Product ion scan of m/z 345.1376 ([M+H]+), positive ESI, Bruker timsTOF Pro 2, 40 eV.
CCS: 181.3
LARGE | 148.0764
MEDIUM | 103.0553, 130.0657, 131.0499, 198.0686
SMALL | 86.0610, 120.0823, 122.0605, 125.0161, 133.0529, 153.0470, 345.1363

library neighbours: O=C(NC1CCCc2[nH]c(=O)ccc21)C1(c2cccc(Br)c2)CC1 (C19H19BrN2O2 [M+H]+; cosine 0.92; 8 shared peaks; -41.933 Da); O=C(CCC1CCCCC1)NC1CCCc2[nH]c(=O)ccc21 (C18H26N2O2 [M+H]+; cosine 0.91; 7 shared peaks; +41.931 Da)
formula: C19H21ClN2O2
groups: amide, benzene ring, pyridine, aryl chloride
smiles: CC(C)(C(=O)NC1CCCc2[nH]c(=O)ccc21)c1ccccc1Cl
